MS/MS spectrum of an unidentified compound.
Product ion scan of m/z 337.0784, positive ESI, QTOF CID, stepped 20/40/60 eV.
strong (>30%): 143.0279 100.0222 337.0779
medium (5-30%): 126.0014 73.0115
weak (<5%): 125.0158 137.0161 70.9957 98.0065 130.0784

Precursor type [M+H]+; M(neutral) = 337.0784 - 1.0073 = 336.0711 Da.
Got 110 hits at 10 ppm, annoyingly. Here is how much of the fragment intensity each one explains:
C14H16N4O2S2 -1.0 ppm, 100%
C12H10F2N8S -1.8 ppm, 100%
C16H17ClN2O2S +3.6 ppm, 100%
On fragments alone C16H17ClN2O2S and C14H16N4O2S2 are a draw. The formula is C16H17ClN2O2S (+3.6 ppm, RDBE 9).
MS2 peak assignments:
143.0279 C5H7N2OS+, loss of C11H11ClO
126.0014 C5H4NOS+, loss of C11H14ClNO
100.0222 C4H6NS+, loss of C12H12ClNO2
Bond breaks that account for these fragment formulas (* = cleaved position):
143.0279 *NC(=O)c1scnc1C
126.0014 *C(=O)c1scnc1C
100.0222 *c1scnc1C
What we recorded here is N-[4-(4-chlorophenyl)oxan-4-yl]-4-methyl-1,3-thiazole-5-carboxamide, with formula C16H17ClN2O2S and SMILES Cc1ncsc1C(=O)NC1(c2ccc(Cl)cc2)CCOCC1.
